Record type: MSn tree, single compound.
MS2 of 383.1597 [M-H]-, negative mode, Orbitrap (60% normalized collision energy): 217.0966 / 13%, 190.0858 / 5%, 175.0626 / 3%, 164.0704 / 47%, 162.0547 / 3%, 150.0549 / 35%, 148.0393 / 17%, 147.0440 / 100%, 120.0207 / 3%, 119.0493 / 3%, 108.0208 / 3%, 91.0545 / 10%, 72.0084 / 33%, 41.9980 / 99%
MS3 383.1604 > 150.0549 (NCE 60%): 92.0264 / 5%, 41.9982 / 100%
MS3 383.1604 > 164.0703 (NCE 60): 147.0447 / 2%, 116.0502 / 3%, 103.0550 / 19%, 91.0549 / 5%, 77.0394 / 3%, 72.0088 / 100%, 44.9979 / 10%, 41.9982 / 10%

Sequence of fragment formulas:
C21H23N2O5- -(C13H15NO3)-> C8H8NO2-
1. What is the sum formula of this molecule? C21H24N2O5
2. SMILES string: COc1ccc(C(=O)NCCCC(=O)NC(Cc2ccccc2)C(=O)O)cc1
